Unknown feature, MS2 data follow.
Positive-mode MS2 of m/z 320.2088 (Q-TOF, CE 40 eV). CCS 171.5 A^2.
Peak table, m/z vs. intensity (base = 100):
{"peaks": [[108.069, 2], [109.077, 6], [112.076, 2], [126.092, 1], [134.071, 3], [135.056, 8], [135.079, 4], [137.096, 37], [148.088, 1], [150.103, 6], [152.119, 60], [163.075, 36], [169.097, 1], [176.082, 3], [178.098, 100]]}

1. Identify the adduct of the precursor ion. [M+H]+
2. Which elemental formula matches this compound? C16H25N5O2
3. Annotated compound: 1-[2-(dimethylamino)-6-methylpyridin-3-yl]-3-[2-(1-methyl-5-oxopyrrolidin-3-yl)ethyl]urea
4. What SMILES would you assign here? Cc1ccc(NC(=O)NCCC2CC(=O)N(C)C2)c(N(C)C)n1
